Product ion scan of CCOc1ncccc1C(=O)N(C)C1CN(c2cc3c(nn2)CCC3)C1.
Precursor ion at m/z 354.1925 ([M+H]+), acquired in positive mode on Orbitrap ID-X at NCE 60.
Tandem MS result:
big peaks at m/z 174.102 [C10H12N3+].
mid-size peaks at m/z 122.023 [C6H4NO2+] / 140.034 / 146.071 [C8H8N3+] / 148.087 [C8H10N3+] / 150.055 [C8H8NO2+] / 205.145 [C11H17N4+].
small peaks at m/z 44.049 [C2H6N+] / 108.044 [C6H6NO+] / 119.060 [C7H7N2+] / 135.055 [C7H7N2O+] / 168.066 / 192.113 [C10H14N3O+].
